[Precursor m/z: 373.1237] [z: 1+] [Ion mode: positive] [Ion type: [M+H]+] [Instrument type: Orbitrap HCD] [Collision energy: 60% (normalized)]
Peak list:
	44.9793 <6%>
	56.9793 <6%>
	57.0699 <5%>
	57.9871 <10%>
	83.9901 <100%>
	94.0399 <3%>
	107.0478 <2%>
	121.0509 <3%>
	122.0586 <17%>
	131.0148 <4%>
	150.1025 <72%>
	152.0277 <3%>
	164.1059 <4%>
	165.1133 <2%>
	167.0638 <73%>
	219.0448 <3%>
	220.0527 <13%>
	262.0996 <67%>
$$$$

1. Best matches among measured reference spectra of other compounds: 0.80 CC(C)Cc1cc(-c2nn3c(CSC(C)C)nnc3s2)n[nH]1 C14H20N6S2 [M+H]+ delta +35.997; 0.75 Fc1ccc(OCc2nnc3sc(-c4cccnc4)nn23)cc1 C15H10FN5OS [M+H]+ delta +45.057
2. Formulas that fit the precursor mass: C17H17FN6OS (-1.2 ppm), C10H19F6N4O2P (+3.9 ppm), C12H21FN2O10 (-4.3 ppm), C8H17F5N6O5 (-4.4 ppm); 62 CHNOPSFCl formulas within 5 ppm
3. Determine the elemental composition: C17H17FN6OS
4. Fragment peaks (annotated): 57.0699 C4H9+
5. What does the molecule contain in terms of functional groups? benzene ring, pyrazole, aryl fluoride
6. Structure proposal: CC(C)Cc1cc(-c2nn3c(COc4ccc(F)cc4)nnc3s2)n[nH]1
